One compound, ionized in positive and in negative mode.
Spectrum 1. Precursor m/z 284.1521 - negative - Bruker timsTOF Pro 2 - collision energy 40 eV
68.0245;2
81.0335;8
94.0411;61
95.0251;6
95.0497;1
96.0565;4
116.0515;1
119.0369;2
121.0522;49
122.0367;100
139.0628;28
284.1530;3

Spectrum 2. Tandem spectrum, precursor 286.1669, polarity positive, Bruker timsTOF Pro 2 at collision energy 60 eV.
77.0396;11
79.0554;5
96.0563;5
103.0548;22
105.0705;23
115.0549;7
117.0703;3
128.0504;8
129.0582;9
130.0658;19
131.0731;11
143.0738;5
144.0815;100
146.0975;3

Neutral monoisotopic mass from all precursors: 285.1594 from 284.1521 as [M-H]-, 285.1596 from 286.1669 as [M+H]+.
1. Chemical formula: C15H19N5O
2. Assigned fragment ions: from the [M+H]+ precursor, 144.0815 C10H10N+, 130.0658 C9H8N+, 105.0705 C8H9+, 103.0548 C8H7+, 77.0396 C6H5+
3. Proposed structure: [nH]1cnnc1CCC(=O)NC1CN(C)Cc2ccccc21
4. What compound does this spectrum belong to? N-(2-methyl-1,2,3,4-tetrahydroisoquinolin-4-yl)-3-(4H-1,2,4-triazol-3-yl)propanamide
